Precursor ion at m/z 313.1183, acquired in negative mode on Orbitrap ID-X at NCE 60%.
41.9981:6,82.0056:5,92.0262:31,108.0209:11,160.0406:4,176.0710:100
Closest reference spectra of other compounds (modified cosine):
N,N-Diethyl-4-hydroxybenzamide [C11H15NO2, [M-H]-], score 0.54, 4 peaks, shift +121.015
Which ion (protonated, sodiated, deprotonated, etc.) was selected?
[M-H]-
Based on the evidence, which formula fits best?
C17H18N2O4
Peak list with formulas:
176.0710 C10H10NO2-; 160.0406 C9H6NO2-; 92.0262 C6H4O-; 41.9981 CNO-
Enter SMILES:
CC(C)(NC(=O)c1cccc(OCc2cccnc2)c1)C(=O)O
